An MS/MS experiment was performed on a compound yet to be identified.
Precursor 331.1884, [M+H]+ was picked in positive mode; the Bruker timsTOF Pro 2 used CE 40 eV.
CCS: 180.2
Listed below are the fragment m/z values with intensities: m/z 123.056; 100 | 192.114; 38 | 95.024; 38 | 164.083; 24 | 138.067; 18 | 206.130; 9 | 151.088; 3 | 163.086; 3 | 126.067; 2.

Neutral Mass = 330.1804
Fragments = 192.114 C10H14N3O+; 164.083 C8H10N3O+; 138.067 C6H8N3O+; 123.056 C6H7N2O+; 95.024 C4H3N2O+
Formula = C16H22N6O2
Smiles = CCn1cc(C(=O)NC2CCCN(c3nccn(C)c3=O)C2)cn1
